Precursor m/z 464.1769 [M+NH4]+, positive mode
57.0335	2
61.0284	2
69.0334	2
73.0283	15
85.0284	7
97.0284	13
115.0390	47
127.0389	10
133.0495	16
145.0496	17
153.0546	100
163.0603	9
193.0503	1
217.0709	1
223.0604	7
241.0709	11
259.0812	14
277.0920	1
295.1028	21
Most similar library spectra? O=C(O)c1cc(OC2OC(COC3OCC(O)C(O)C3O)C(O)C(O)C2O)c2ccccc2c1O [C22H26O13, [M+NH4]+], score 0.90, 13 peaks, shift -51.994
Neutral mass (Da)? 446.1424
Which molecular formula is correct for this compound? C19H26O12
The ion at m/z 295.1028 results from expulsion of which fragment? C8H11NO3
Structural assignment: OC1COC(OCC2OC(Oc3ccccc3C(=O)OC)C(O)C(O)C2O)C(O)C1O
What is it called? Gaultherin
Natural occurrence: Paeonia tenuifolia, Paeonia anomala, Gaultheria pyroloides, Gaultheria pyrolifolia and others
Which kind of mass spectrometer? Orbitrap ID-X
Collision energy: NCE 15
